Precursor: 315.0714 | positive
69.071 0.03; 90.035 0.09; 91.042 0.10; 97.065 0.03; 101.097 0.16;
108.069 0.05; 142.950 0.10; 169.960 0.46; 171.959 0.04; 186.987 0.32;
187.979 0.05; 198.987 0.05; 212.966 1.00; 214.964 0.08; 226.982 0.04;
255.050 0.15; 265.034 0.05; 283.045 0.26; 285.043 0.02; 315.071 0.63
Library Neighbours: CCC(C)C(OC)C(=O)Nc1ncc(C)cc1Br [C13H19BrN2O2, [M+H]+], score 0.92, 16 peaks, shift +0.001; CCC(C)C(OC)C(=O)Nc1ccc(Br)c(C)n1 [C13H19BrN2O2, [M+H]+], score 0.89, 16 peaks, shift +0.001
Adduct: [M+H]+
Neutral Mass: 314.0630
Formula: C13H19BrN2O2
Fragments: 212.966 C7H6BrN2O+, 186.987 C6H8BrN2+, 169.960 C6H5BrN+
Rdbe: 5
Smiles: CCC(C)C(OC)C(=O)Nc1cc(C)c(Br)cn1
Instrument: Bruker timsTOF Pro 2
Collision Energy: stepped 20/40/60 eV
Ccs: 167.3
